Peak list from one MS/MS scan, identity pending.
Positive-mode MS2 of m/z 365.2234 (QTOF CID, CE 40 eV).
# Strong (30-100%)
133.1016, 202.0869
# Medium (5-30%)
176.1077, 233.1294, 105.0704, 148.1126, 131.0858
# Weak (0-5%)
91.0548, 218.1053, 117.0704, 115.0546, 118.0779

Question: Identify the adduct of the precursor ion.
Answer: [M+H]+
Question: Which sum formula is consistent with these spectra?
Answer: C23H28N2O2
Question: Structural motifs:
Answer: amide, lactam, benzene ring
Question: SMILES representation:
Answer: Cc1ccc(C)c(C(C)N(C)C(=O)c2ccc3c(c2)C(C)(C)C(=O)N3C)c1
